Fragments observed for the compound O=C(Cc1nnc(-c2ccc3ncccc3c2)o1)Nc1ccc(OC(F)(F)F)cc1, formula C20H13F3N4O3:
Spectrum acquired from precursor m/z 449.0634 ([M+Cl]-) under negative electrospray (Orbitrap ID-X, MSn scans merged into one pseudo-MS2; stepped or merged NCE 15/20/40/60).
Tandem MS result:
strong (>30%): 413.0859 65.9979 210.0664
medium (5-30%): 236.0454 168.0562 176.0320 84.9900 140.0501 41.9983
weak (<5%): 200.0315
